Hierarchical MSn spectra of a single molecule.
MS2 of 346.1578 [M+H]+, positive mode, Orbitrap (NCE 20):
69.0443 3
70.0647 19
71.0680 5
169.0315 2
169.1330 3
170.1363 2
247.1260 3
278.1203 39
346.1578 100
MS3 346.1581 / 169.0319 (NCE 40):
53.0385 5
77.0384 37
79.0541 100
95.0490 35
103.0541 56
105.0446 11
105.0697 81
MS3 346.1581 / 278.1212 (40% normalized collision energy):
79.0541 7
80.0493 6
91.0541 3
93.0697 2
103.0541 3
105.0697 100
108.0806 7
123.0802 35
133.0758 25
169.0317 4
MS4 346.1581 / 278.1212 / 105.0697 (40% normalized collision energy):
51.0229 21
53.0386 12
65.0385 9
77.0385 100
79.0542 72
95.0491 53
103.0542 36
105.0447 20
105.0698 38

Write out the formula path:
C18H24N3O2S+, minus C10H15N3 gives C8H9O2S+
C18H24N3O2S+, minus C3H4N2 gives C15H20NO2S+, minus C7H11NO2S gives C8H9+
Chemical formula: C18H23N3O2S. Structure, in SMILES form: Cc1ccc(S(=O)(=O)N2C3CCC2CC(n2ccnc2)C3)c(C)c1.
